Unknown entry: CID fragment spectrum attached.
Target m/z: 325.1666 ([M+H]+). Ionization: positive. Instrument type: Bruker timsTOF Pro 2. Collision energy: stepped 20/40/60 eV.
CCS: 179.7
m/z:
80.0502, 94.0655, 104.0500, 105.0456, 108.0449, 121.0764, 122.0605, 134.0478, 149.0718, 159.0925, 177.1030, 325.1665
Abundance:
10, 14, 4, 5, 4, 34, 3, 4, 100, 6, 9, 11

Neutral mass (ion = [M+H]+): 325.1666 - 1.0073 = 324.1593 Da.
Formula: C18H20N4O2, +2.2 ppm, RDBE 11 (one of 34 candidates at 10 ppm).
Explained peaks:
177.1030 C10H13N2O+, loss of C8H8N2O
159.0925 C10H11N2+, loss of C8H10N2O2
149.0718 C8H9N2O+, loss of C10H12N2O
134.0478 C7H6N2O+, loss of C11H15N2O
121.0764 C7H9N2+, loss of C11H12N2O2
108.0449 C6H6NO+, loss of C12H15N3O
105.0456 C6H5N2+, loss of C12H16N2O2
94.0655 C6H8N+, loss of C12H13N3O2
80.0502 C5H6N+, loss of C13H15N3O2
Substructures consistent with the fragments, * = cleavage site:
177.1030 *N1CC(C)C(=O)Nc2ccccc21
149.0718 *C(=O)C1CC1c1cnn(C)c1
134.0478 *C(=O)C1CC1c1cnn(*)c1
121.0764 *C1CC1c1cnn(C)c1
Formula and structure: C18H20N4O2; CC1CN(C(=O)C2CC2c2cnn(C)c2)c2ccccc2NC1=O
